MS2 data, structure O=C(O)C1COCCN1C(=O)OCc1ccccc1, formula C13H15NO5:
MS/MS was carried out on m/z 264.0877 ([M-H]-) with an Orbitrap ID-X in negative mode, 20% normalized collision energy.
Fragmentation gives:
strong (>30%): 68.0500 156.0294
medium (5-30%): 84.0448 107.0496 112.0397 264.0867
weak (<5%): 135.0444 190.0864
